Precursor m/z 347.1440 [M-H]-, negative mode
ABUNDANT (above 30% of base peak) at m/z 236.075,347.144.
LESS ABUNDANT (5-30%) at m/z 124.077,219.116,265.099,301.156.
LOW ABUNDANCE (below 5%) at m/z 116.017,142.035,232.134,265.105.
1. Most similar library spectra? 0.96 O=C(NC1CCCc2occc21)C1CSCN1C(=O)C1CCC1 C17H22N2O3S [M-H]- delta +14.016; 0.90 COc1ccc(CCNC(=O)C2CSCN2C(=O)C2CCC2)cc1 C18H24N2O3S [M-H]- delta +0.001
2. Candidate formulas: C8H20ClF3N10 (-0.1 ppm), C18H24N2O3S (+1.5 ppm), C13H19F3N6O2 (-2.5 ppm), C17H29ClO3S (-3.8 ppm), C19H25O4P (+6.4 ppm); 67 CHNOPSFCl formulas within 10 ppm
3. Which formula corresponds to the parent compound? C18H24N2O3S
4. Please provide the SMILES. COc1ccccc1C(C)NC(=O)C1CSCN1C(=O)C1CCC1
5. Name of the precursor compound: 3-cyclobutanecarbonyl-N-[1-(2-methoxyphenyl)ethyl]-1,3-thiazolidine-4-carboxamide
6. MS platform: Bruker timsTOF Pro 2
7. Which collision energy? 20 eV
8. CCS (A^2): 182.5
